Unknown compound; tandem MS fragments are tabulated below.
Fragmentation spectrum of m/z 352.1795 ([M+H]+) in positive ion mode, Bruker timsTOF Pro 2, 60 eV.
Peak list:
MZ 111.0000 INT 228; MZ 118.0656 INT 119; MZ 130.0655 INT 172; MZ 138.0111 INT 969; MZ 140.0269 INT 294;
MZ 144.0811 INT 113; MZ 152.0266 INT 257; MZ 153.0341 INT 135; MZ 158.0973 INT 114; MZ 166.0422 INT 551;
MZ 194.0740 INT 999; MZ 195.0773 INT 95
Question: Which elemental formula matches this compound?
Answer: C18H26ClN3O2
Question: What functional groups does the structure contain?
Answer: alcohol, aniline nitrogen, urea, benzene ring, piperidine, aryl chloride
Question: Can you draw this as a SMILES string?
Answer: CN(CC1(CO)CC1)C(=O)NC1CCCN(c2ccccc2Cl)C1
